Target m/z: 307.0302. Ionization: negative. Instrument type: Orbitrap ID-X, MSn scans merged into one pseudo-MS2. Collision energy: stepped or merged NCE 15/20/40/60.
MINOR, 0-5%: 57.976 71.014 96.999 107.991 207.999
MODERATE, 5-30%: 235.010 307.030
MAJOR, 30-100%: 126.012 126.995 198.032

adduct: [M-H]-
formula: C14H13ClN2O2S
smiles: CC(Oc1ccc(Cl)cc1)C(=O)NN=Cc1ccsc1
